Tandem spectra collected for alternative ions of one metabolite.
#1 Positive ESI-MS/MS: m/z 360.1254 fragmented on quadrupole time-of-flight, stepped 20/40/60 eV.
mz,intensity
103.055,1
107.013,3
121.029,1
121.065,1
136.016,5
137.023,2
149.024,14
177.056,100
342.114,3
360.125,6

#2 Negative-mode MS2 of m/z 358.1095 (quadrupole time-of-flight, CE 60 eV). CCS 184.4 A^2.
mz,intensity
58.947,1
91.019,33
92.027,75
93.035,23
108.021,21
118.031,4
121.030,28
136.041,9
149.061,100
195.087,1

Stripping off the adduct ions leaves 359.1181 from 360.1254 as [M+H]+, 359.1168 from 358.1095 as [M-H]-.
1. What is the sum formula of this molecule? C19H18FNO5
2. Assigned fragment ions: from the [M-H]- precursor, 149.061 C9H9O2-, 121.030 C7H5O2-, 93.035 C6H5O-, 92.027 C6H4O-, 91.019 C6H3O-
3. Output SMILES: c1cc(C(CNC(=O)c2cccc3c2OCCCO3)C(=O)O)ccc1F
